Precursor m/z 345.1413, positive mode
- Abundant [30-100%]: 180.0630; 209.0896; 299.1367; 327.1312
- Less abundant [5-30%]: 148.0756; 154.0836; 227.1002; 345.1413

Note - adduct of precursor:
[M+H]+
Candidate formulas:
C15H30Cl2O2S (-1.0 ppm), C16H19F3N2O3 (-2.2 ppm), C13H28O6S2 (+3.8 ppm), C8H22Cl2N10O (-4.3 ppm), C22H17FN2O (+4.5 ppm); 38 CHNOPSFCl formulas within 5 ppm
What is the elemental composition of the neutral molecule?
C16H19F3N2O3
Ion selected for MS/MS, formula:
C16H20F3N2O3+
Putative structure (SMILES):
O=C(O)C(CNC(=O)N1CCC(C(F)(F)F)CC1)c1ccccc1
MS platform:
Orbitrap ID-X
Which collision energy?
NCE 20
